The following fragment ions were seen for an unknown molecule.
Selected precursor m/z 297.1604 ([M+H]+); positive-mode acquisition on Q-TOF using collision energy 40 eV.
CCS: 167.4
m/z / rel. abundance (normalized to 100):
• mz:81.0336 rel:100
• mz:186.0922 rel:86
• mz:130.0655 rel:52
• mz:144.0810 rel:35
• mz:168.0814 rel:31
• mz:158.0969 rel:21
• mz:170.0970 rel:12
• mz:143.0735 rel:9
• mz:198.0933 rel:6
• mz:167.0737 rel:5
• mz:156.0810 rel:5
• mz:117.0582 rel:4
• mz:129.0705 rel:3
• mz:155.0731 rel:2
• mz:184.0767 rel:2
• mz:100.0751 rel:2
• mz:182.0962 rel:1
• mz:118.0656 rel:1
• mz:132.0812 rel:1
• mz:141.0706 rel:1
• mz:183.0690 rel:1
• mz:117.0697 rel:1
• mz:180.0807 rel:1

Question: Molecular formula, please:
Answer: C18H20N2O2
Question: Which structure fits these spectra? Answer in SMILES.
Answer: CN(Cc1ccco1)C(=O)CCCc1c[nH]c2ccccc12
